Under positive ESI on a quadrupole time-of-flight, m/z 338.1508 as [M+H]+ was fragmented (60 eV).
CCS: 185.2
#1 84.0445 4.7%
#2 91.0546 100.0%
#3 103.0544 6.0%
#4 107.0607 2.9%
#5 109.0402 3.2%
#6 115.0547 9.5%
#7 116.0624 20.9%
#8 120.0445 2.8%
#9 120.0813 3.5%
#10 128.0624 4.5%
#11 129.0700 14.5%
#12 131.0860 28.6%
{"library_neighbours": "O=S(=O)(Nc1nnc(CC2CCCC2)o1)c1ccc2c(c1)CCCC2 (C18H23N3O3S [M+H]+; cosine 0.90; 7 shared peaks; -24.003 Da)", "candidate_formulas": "C19H19N3O3 (+2.6 ppm), C11H20F5N3O3 (+3.1 ppm), C13H21F2N3O5 (-4.2 ppm); 49 CHNOPSFCl formulas within 10 ppm", "formula": "C19H19N3O3", "fragments": "131.0860 C10H11+, 116.0624 C9H8+, 91.0546 C7H7+", "smiles": "O=C(CCc1nc(-c2ccoc2)no1)N1CCC(c2ccccc2)C1"}
